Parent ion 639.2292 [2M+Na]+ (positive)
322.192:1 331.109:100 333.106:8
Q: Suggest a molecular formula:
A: C15H20N2O3S
Q: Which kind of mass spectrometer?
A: Bruker timsTOF Pro 2
Q: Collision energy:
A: 20 eV
Q: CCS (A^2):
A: 246.3
